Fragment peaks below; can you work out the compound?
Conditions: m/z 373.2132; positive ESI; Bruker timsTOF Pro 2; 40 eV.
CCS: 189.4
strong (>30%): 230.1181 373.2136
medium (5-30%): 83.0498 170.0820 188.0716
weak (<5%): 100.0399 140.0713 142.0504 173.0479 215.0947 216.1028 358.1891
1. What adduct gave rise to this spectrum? [M+H]+
2. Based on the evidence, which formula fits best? C21H28N2O4
3. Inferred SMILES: CCCn1c(C)c(C(=O)N2CCOCC23CCOC3)c2cc(OC)ccc21
4. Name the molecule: 6-(5-methoxy-2-methyl-1-propyl-1H-indole-3-carbonyl)-2,9-dioxa-6-azaspiro[4.5]decane
